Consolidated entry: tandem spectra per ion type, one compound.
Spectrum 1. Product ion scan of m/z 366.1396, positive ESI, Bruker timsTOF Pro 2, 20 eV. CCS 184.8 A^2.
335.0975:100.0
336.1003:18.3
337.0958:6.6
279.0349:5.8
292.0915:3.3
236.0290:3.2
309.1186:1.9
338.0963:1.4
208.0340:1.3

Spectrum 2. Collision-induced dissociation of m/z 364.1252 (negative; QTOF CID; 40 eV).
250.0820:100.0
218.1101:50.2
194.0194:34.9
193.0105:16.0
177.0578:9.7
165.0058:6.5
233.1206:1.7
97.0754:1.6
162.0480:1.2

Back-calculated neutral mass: 365.1323 from 366.1396 as [M+H]+, 365.1325 from 364.1252 as [M-H]-.
Question: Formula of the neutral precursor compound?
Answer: C16H20FN5O2S
Question: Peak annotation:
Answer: from the [M-H]- precursor, 250.0820 C12H13FN3S-, 218.1101 C12H13FN3-, 194.0194 C8H5FN3S-
Question: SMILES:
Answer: CNC(=O)NC(=O)CSc1nnc(-c2ccccc2F)n1CC(C)C
